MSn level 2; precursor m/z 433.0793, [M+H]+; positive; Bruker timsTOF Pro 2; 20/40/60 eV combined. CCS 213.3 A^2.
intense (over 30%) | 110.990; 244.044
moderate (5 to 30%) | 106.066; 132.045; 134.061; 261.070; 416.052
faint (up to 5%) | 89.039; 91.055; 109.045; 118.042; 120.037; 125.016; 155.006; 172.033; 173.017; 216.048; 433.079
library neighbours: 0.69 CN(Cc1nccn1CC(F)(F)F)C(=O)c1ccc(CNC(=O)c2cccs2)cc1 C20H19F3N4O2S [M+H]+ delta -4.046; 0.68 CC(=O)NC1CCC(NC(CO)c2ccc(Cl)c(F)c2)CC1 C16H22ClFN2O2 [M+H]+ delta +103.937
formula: C21H18ClFN2O3S
fragments: 416.052 C21H16ClFNO3S+; 134.061 C8H8NO+; 132.045 C8H6NO+; 110.990 C5H3OS+; 106.066 C7H8N+
neutral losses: H3N (ammonia) to 416.052
diagnostic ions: 125.016 = chlorobenzyl, 109.045 = fluorobenzyl
smiles: O=C(NC(CO)c1ccc(Cl)c(F)c1)c1ccc(CNC(=O)c2cccs2)cc1
